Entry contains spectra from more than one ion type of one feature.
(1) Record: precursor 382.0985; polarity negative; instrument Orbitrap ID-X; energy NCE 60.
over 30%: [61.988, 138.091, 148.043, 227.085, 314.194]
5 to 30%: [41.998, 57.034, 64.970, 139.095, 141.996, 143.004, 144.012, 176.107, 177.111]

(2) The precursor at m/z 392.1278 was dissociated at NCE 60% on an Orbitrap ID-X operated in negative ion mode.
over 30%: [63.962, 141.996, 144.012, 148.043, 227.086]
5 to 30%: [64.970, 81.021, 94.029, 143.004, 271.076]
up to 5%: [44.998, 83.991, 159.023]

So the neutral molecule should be 347.1291 from 382.0985 as [M+Cl]-; 347.1296 from 392.1278 as [M+HCOO]-.
- Which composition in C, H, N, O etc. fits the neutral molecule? C17H21N3O3S
- Which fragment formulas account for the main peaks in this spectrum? from the [M+Cl]- precursor, 148.043 C5H10NO2S-, 144.012 C5H6NO2S-, 141.996 C5H4NO2S-, 64.970 HO2S-, 41.998 CNO-
- Elucidated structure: c1(C(=O)Nc2ccccc2)cc(S(=O)(=O)N2CCCCC2)cn1C
- Which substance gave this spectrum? 1-METHYL-N-PHENYL-4-(PIPERIDINE-1-SULFONYL)-1H-PYRROLE-2-CARBOXAMIDE
